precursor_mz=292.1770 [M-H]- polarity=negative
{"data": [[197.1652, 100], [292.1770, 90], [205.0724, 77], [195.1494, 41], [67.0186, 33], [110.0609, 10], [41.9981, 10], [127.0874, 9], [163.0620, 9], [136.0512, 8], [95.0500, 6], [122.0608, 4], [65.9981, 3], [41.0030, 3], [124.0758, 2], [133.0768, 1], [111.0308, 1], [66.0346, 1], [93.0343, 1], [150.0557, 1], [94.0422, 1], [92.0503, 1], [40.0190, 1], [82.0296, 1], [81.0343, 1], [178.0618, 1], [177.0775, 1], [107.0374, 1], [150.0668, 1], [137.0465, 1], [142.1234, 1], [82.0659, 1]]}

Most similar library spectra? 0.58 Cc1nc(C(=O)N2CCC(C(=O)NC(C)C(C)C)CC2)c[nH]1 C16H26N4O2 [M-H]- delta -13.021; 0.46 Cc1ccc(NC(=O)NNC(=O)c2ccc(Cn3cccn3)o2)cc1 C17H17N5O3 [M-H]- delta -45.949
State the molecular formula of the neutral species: C14H23N5O2
Motif-indicating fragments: 41.9981 = cyanate
Proposed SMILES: CC(C)C(C)NC(=O)C1CCN(C(=O)c2cn[nH]n2)CC1
Instrument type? Orbitrap ID-X, MSn scans merged into one pseudo-MS2
CE: NCE 20/40/45/60 merged
